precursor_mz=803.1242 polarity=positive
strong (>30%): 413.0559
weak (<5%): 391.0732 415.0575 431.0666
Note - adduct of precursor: [2M+Na]+. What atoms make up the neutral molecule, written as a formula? C16H14F4N2O3S. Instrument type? Bruker timsTOF Pro 2. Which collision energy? stepped 20/40/60 eV. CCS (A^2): 256.4.
